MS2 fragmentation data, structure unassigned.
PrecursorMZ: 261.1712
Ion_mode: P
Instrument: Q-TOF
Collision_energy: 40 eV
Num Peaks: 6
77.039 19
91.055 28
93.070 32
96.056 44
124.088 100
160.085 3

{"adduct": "[M+H-NH3]+", "formula": "C14H23N5O", "smiles": "CCn1nc(C)c(CNC(=O)C2CC3CC(N)C3C2)n1"}
